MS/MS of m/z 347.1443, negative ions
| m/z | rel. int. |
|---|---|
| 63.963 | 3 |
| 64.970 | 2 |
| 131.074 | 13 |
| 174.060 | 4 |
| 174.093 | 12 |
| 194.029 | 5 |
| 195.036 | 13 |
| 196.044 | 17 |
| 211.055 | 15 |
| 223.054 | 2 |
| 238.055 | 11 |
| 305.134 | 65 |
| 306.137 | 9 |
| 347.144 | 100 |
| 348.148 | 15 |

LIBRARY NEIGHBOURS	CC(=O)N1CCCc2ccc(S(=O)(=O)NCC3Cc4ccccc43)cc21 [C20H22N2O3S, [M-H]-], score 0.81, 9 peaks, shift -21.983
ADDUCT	[M-H]-
CANDIDATE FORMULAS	C18H24N2O3S (+2.3 ppm), C16H26FO5P (+4.0 ppm), C15H28ClF3OS (+4.1 ppm), C16H21FN6S (-4.8 ppm); 66 CHNOPSFCl formulas within 10 ppm
FORMULA	C18H24N2O3S
SMILES	CC(=O)N1CCCc2ccc(S(=O)(=O)NCC3CC=CCC3)cc21
INSTRUMENT	Bruker timsTOF Pro 2
COLLISION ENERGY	20/40/60 eV combined
CCS	188.1
